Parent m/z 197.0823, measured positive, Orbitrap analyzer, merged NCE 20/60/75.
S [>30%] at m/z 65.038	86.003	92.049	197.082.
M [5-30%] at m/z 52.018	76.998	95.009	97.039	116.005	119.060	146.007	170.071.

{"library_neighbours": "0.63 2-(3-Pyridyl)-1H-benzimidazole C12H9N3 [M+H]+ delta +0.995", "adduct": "[M+H-H2O]+", "formula": "C11H10N4O", "fragments": "170.071 C10H8N3+, 119.060 C7H7N2+, 92.049 C6H6N+", "name": "BG45", "smiles": "Nc1ccccc1NC(=O)c1cnccn1"}
